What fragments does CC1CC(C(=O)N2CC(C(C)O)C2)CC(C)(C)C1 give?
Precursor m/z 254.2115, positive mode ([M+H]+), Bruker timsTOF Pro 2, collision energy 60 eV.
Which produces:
Moderate [5 to 30%]: 65.0389 [C5H5+],84.0816 [C5H10N+],93.0699 [C7H9+],95.0851 [C7H11+],98.0958 [C6H12N+],105.0699 [C8H9+],107.0834,108.0798 [C7H10N+],109.1013 [C8H13+],120.0820 [C8H10N+],134.0967 [C9H12N+]
Intense [over 30%]: 67.0542 [C5H7+],69.0700 [C5H9+],77.0384 [C6H5+],79.0543 [C6H7+],81.0698 [C6H9+],83.0858 [C6H11+],91.0546 [C7H7+]
CCS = 164.0
